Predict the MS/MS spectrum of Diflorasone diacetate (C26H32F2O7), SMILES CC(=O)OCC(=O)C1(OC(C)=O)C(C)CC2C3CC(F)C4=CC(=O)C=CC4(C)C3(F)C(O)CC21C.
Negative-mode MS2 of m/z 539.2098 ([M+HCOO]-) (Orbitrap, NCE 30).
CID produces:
mz,intensity
44.9977,100
59.0133,33
349.1788,6
357.1477,5
371.1641,18
391.1706,7
413.1761,4
